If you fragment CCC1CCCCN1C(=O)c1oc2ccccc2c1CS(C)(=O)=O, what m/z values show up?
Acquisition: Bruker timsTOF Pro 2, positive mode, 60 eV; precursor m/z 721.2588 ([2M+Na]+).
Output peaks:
{m/z: 134.0952 Int.: 6 | m/z: 372.1247 Int.: 100}
Ion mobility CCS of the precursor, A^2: 256.4
